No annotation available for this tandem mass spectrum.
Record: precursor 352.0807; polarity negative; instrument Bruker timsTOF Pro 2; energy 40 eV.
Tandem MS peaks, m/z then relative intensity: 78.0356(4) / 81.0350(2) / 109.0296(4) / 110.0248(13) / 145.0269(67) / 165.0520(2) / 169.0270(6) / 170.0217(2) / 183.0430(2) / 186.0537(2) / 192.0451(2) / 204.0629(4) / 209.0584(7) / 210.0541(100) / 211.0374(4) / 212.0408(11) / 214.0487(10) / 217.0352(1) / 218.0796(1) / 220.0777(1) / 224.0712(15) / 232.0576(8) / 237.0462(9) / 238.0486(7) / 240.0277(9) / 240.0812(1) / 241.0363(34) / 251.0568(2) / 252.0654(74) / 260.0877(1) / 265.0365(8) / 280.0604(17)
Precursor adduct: [M-H]-
Uncharged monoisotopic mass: 353.0875
Composition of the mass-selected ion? C17H13F3NO4-
Annotate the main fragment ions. 265.0365 C13H6F3NO2-; 252.0654 C13H9F3NO-; 238.0486 C12H7F3NO-; 224.0712 C14H10NO2-; 214.0487 C10H7F3NO-; 210.0541 C11H7F3N-; 145.0269 C7H4F3-; 110.0248 C5H4NO2-
Write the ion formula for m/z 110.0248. C5H4NO2-
Loss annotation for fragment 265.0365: C4H7O2
What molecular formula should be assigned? C17H14F3NO4
Unsaturation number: 10
Substructures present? carboxylic acid, amide, benzene ring, furan, trifluoromethyl
Annotated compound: 5-({1-[3-(trifluoromethyl)phenyl]cyclobutyl}carbamoyl)furan-3-carboxylic acid
Inferred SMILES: O=C(O)c1coc(C(=O)NC2(c3cccc(C(F)(F)F)c3)CCC2)c1
